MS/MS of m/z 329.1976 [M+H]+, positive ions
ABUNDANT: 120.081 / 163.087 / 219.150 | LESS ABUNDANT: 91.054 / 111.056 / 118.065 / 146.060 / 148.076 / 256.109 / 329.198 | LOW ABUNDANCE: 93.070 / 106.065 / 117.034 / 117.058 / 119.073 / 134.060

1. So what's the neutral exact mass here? 328.1899
2. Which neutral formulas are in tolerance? C18H24N4O2 (+1.2 ppm), C13H25ClN8 (+3.8 ppm), C17H28O6 (+5.3 ppm); 31 CHNOPSFCl formulas within 10 ppm
3. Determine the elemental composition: C18H24N4O2
4. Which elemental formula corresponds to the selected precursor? C18H25N4O2+
5. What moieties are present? amide, aniline nitrogen, benzene ring
6. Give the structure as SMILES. C1CC1c1nnc(CNc2ccc(C(=O)NC(C)CC)cc2C)o1
7. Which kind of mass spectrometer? Bruker timsTOF Pro 2
8. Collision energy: 20/40/60 eV combined
9. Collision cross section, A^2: 193.1
